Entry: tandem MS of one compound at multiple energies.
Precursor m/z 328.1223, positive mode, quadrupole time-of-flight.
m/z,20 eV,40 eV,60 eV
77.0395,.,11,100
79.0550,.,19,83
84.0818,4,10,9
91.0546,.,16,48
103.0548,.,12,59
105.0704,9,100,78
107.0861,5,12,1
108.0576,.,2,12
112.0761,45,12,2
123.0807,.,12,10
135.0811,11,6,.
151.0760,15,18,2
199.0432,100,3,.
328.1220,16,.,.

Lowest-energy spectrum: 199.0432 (C9H11O3S+) on top. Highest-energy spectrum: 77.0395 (C6H5+) on top.
Adduct	[M+H]+
Fragments	199.0432 C9H11O3S+, 135.0811 C9H11O+, 123.0807 C8H11O+, 112.0761 C6H10NO+, 107.0861 C8H11+, 105.0704 C8H9+, 103.0548 C8H7+, 91.0546 C7H7+
Formula	C15H21NO5S
Smiles	COc1cc(C)cc(C)c1S(=O)(=O)N(C)C1CC(C(=O)O)C1
Name	(1s,3s)-3-(N-methyl-2-methoxy-4,6-dimethylbenzenesulfonamido)cyclobutane-1-carboxylic acid
